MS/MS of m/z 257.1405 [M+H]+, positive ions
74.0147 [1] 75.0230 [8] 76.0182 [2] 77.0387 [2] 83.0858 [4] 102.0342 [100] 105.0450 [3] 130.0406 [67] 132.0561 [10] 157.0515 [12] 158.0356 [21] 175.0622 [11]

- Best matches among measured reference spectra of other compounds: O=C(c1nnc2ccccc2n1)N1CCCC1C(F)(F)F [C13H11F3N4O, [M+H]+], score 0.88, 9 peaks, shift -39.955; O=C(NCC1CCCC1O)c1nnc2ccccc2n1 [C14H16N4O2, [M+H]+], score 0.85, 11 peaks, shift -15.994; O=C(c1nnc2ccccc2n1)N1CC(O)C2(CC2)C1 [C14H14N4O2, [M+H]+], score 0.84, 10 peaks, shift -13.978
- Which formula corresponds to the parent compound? C14H16N4O
- Can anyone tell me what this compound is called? N-(cyclopentylmethyl)-1,2,4-benzotriazine-3-carboxamide
- Inferred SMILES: n1c(C(=O)NCC2CCCC2)nnc2ccccc12
- Which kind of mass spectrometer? Bruker timsTOF Pro 2
- Which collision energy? 40 eV
- CCS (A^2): 160.8
